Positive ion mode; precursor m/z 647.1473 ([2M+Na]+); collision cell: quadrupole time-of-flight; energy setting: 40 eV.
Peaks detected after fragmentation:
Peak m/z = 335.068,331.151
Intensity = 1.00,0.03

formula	C13H16N2O5S
